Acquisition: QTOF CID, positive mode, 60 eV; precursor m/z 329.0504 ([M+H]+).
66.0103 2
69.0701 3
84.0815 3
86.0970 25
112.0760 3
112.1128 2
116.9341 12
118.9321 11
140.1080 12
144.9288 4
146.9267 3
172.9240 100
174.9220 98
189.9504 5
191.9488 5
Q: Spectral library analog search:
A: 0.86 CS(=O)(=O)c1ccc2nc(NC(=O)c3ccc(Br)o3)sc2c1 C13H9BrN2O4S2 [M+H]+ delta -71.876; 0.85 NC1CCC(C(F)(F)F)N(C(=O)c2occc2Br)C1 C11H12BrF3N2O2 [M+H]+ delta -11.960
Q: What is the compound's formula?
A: C13H17BrN2O3
Q: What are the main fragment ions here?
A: 172.9240 C5H2BrO2+; 140.1080 C8H14NO+; 86.0970 C5H12N+
Q: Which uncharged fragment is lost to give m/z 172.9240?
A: C8H16N2O
Q: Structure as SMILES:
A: O=C(NCCC(=O)N1CCCCC1)c1ccc(Br)o1
Q: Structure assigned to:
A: 5-bromo-N-[3-oxo-3-(piperidin-1-yl)propyl]furan-2-carboxamide
